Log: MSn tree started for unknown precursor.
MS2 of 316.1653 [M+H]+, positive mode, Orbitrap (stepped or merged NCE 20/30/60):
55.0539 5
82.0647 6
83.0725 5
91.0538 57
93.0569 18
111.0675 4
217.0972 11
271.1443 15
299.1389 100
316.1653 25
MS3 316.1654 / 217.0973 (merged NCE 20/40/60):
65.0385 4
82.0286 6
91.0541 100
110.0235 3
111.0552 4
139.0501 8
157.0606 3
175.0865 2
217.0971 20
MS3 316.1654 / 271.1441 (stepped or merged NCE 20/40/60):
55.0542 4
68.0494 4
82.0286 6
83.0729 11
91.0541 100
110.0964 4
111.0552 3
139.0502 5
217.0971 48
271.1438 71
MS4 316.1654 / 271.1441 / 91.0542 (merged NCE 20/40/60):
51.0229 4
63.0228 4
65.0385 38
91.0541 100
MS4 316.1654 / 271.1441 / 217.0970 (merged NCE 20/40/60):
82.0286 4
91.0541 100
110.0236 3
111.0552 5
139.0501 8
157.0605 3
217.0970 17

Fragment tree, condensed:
C17H22N3O3+, minus C5H9NO gives C12H13N2O2+
C17H22N3O3+, minus CH3NO gives C16H19N2O2+, minus C9H12N2O2 gives C7H7+
C17H22N3O3+, minus CH3NO gives C16H19N2O2+, minus C4H6 gives C12H13N2O2+
FORMULA	C17H21N3O3
SMILES	NC(=O)C1CCN(C2CC(=O)N(Cc3ccccc3)C2=O)CC1
NAME	1-(1-benzyl-2,5-dioxopyrrolidin-3-yl)piperidine-4-carboxamide
